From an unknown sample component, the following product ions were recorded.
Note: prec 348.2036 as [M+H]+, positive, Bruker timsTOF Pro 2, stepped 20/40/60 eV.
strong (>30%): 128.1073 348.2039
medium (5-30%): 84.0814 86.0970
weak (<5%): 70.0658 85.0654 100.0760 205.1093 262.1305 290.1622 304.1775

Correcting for [M+H]+, the parent compound comes out at 348.2036 - 1.0073 = 347.1963 Da.
formula_candidates=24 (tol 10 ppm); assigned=C17H25N5O3; error=+1.7 ppm; rdbe=8
Can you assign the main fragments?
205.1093 C10H13N4O+, loss of C7H13NO2
128.1073 C7H14NO+, loss of C10H12N4O2
100.0760 C5H10NO+, loss of C12H16N4O2
86.0970 C5H12N+, loss of C12H14N4O3
84.0814 C5H10N+, loss of C12H16N4O3
Matched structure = 2-methyl-5-{4-[2-(2-methyl-1,4-oxazepan-4-yl)acetyl]piperazin-1-yl}-1,3-oxazole-4-carbonitrile, C17H25N5O3, Cc1nc(C#N)c(N2CCN(C(=O)CN3CCCOC(C)C3)CC2)o1
